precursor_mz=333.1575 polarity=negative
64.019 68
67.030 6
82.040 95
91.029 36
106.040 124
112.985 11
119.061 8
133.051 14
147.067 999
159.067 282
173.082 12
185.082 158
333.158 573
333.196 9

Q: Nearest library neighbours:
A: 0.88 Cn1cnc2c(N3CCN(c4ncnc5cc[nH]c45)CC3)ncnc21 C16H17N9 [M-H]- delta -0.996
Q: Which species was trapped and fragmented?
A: [M-H]-
Q: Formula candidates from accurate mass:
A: C11H25F3N4O2S (-0.8 ppm), C17H18N8 (-2.0 ppm), C13H26ClF3N2O2 (+3.8 ppm), C10H24F2N4O6 (-4.8 ppm); 17 CHNOPSFCl formulas within 5 ppm
Q: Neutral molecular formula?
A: C17H18N8
Q: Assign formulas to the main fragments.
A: 185.082 C10H9N4-; 159.067 C8H7N4-; 147.067 C7H7N4-; 64.019 C4H2N-
Q: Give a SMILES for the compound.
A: Cc1cc(N2CCN(c3ncnc4cc[nH]c34)CC2)n2nccc2n1
Q: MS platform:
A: Orbitrap ID-X
Q: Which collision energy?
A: NCE 20/30/60 merged
